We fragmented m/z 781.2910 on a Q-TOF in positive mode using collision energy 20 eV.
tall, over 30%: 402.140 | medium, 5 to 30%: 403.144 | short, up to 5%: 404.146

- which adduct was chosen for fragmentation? [2M+Na]+
- What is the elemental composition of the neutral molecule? C19H20F3N3O2
- Precursor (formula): C38H40F6N6NaO4+
